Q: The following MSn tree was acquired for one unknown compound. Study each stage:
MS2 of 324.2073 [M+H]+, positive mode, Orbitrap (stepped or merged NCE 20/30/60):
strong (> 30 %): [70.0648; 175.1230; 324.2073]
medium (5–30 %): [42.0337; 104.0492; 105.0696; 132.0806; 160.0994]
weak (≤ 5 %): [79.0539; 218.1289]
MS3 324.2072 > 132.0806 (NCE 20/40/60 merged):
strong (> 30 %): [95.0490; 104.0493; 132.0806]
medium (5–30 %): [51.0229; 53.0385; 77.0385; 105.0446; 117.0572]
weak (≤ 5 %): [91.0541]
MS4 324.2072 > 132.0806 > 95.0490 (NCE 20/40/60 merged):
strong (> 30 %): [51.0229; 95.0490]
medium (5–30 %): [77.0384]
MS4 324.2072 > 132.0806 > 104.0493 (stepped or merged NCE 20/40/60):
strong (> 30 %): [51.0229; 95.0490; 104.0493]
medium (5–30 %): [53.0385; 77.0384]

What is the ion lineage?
C20H26N3O+ -(C11H16N2O)-> C9H10N+ -(C2H4)-> C7H6N+
Formula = C20H25N3O
Smiles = Cc1ccc(CNC(=O)CN2CCN(c3ccccc3)CC2)cc1
